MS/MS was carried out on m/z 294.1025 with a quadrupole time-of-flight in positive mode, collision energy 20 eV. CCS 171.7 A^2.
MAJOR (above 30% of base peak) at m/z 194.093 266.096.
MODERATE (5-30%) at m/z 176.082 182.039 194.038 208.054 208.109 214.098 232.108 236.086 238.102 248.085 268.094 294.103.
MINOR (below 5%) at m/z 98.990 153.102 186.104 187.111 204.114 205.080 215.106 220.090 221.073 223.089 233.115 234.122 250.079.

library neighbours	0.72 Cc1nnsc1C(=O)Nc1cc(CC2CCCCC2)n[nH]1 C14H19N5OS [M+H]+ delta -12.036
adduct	[M+H]+
formula	C12H15N5O2S
precursor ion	C12H16N5O2S+
smiles	Cc1nnsc1C(=O)Nc1cc(C2CCOCC2)[nH]n1
